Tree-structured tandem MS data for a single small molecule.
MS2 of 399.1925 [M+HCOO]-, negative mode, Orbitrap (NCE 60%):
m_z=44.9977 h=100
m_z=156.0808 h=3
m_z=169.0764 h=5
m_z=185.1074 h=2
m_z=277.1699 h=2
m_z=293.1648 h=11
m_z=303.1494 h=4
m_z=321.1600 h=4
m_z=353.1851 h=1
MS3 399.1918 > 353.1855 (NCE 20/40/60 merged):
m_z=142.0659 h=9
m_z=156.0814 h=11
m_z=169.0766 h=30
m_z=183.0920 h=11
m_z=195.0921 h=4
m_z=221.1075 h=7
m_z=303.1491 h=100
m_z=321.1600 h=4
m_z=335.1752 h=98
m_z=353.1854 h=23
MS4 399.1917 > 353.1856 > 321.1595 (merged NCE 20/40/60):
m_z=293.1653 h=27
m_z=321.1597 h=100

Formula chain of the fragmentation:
C22H27N2O5- -(CH2O2)-> C21H25N2O3- -(CH4O)-> C20H21N2O2-
{"formula": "C21H26N2O3", "smiles": "COC(=O)C1C(O)CCC2CN3CCc4c([nH]c5ccccc45)C3CC21"}
